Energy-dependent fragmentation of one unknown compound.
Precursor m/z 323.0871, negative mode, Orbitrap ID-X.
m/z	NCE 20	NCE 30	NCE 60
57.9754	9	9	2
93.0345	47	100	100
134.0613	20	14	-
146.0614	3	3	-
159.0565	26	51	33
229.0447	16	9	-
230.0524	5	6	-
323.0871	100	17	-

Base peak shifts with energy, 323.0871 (C18H15N2O2S-) first, then 93.0345 (C6H5O-) at the top of the ramp.
Adduct	[M-H]-
Fragments	229.0447 C12H9N2OS-; 134.0613 C8H8NO-; 93.0345 C6H5O-
Formula	C18H16N2O2S
Smiles	Cc1ccc(C(=O)Nc2nc(COc3ccccc3)cs2)cc1
